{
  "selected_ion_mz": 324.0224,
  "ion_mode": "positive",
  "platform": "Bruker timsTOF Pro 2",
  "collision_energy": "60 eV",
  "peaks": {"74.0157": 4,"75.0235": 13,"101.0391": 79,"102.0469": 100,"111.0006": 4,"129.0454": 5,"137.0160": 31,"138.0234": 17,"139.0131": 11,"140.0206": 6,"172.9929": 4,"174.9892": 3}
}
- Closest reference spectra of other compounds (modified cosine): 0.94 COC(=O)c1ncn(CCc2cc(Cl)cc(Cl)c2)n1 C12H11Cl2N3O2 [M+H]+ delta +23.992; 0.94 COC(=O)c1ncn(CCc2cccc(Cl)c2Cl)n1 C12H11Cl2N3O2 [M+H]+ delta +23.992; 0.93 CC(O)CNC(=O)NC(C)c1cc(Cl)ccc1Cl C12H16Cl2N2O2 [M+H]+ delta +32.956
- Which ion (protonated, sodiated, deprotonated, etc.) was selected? [M+H]+
- Monoisotopic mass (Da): 323.0150
- Formula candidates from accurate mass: C12H15Cl2NO3S (+0.5 ppm), C17H7FNO3P (+1.1 ppm), C9H11FN3O5PS (+3.1 ppm), C16H6FN3O2S (-4.2 ppm); 89 CHNOPSFCl formulas within 10 ppm
- Give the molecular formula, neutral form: C12H15Cl2NO3S
- Determine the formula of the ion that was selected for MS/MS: C12H16Cl2NO3S+
- Assign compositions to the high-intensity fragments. 172.9929 C8H7Cl2+; 138.0234 C3H8NO3S+; 137.0160 C8H6Cl+; 111.0006 C6H4Cl+; 102.0469 C8H6+; 101.0391 C8H5+; 75.0235 C6H3+; 74.0157 C6H2+
- Compound: N-[1-(2,3-dichlorophenyl)ethyl]-3-methanesulfonylpropanamide
- Elucidated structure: CC(NC(=O)CCS(C)(=O)=O)c1cccc(Cl)c1Cl
